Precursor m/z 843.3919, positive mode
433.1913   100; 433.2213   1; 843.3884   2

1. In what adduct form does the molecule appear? [2M+Na]+
2. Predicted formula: C21H28F2N2O4
3. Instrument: Bruker timsTOF Pro 2
4. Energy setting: 20 eV
5. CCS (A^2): 264.2
